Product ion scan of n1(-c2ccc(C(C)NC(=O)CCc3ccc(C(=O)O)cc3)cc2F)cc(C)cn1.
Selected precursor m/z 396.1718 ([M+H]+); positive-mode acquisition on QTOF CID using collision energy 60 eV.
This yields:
strong (>30%): 203.099
medium (5-30%): 115.055 131.050 135.057 148.057 156.081 160.065 161.064 162.071 163.070 168.069 176.087 182.085 183.092 188.075
weak (<5%): 122.053 129.071 147.053 159.061 187.068
Collision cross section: 184.1
